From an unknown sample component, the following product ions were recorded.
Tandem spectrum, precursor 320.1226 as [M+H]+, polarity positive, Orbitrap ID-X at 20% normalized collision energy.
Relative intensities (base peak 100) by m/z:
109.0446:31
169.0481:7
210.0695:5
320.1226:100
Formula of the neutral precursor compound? C16H18FN3OS
Annotated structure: Cc1cc(=O)n(Cc2cccc(F)c2)c(N2CCSCC2)n1
